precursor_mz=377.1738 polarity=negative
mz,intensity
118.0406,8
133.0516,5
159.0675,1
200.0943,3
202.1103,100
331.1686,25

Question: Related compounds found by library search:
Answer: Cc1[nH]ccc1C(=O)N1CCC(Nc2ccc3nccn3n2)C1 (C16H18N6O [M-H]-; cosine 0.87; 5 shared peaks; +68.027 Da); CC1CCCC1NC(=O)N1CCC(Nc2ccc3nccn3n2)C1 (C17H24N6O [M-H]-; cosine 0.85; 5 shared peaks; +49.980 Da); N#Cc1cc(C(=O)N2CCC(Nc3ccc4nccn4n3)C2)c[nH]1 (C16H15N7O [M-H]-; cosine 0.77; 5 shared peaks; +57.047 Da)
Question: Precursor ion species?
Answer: [M+HCOO]-
Question: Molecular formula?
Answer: C16H21FN6O
Question: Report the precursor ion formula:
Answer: C17H22FN6O3-
Question: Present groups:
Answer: urea; pyrrolidine; imidazole
Question: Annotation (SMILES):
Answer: O=C(NC1CCC(F)C1)N1CCC(Nc2ccc3nccn3n2)C1
Question: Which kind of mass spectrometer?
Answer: Bruker timsTOF Pro 2
Question: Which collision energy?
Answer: stepped 20/40/60 eV
Question: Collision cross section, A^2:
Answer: 191.5
